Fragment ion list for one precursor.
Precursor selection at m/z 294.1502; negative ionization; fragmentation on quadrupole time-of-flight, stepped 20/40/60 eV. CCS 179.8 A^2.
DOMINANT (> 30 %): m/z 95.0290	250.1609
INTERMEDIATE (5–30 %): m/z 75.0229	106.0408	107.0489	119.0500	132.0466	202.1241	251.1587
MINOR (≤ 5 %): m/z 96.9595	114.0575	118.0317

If [M-H]- is correct, the neutral compound is 294.1502 + 1.0073 = 295.1575 Da.
Note: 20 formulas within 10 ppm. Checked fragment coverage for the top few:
C10H23FN5O2P +0.5 ppm, 81%
C19H21NO2 +0.8 ppm, 70%
C9H19F2N7O2 +2.2 ppm, 81%
C16H22FNO3 -3.0 ppm, 97%
Final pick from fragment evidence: C16H22FNO3, at -3.0 ppm, RDBE 6.
Identify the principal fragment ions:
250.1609 C15H21FNO-, loss of carbon dioxide (CO2)
107.0489 C7H7O-, loss of C9H14FNO2
106.0408 C7H6O-, loss of C9H15FNO2
95.0290 C6H4F-, loss of C10H17NO3
75.0229 C6H3-, loss of C10H18FNO3
Suggested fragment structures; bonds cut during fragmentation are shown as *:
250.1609 *C(c1ccccc1F)N1CCC(CO)(CCC)C1
95.0290 *c1ccccc1F
75.0229 *c1ccccc1*
Answer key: 2-(2-fluorophenyl)-2-[3-(hydroxymethyl)-3-propylpyrrolidin-1-yl]acetic acid (C16H22FNO3); SMILES CCCC1(CO)CCN(C(C(=O)O)c2ccccc2F)C1
Other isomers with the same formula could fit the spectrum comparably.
